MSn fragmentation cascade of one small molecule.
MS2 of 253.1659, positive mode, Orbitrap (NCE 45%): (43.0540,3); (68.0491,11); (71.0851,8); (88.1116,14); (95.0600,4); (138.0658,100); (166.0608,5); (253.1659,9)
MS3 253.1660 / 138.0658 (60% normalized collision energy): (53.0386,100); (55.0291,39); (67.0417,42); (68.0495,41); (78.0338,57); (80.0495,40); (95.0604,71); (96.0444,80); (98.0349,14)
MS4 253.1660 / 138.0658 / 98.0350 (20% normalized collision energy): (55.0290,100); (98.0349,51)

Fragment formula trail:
C12H21N4O2+, minus C6H13NO gives C6H8N3O+, minus C3H4 gives C3H4N3O+
1. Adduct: [M+H]+
2. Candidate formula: C12H20N4O2
3. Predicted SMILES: C(C)(C)CCNC(=O)C1CCn2c(n[nH]c2=O)C1
